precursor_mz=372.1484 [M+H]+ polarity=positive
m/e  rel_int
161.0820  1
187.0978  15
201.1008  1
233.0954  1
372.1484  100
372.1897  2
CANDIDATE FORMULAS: C18H21N5O2S (-1.3 ppm), C19H27Cl2NO2 (-2.1 ppm), C11H24ClFN7O2P (+2.6 ppm), C13H25NO11 (-4.4 ppm), C9H21F4N5O6 (-4.5 ppm); 37 CHNOPSFCl formulas within 5 ppm
FORMULA: C18H21N5O2S
SMILES: c1cc(C)cc(S(=O)(=O)NCCNc2ccc(-n3cccc3)nn2)c1C
INSTRUMENT: Orbitrap ID-X
COLLISION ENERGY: NCE 20
